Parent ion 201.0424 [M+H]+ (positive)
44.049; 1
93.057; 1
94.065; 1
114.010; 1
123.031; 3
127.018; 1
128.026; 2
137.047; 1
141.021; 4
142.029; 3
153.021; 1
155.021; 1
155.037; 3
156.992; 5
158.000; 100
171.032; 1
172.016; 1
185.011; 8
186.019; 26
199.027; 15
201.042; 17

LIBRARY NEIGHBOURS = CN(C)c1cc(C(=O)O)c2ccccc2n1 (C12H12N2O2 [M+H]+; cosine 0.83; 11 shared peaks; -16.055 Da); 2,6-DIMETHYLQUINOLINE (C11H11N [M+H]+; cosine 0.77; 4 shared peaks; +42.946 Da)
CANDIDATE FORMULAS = C7H9N2O3P (+0.2 ppm), C8H9ClN2O2 (-0.7 ppm), C5H12O6S (-1.7 ppm), C6H5FN4O3 (+2.8 ppm), C4H7F3N4S (+3.9 ppm)
FORMULA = C8H9ClN2O2
NEUTRAL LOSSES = CH3 (a methyl radical) to 186.019
RDBE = 5
GROUPS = carboxylic acid, pyridine, aryl chloride
SMILES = CN(C)c1ncc(C(=O)O)cc1Cl
NAME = 5-chloro-6-(dimethylamino)pyridine-3-carboxylic acid
INSTRUMENT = Orbitrap ID-X
COLLISION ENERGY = NCE 45
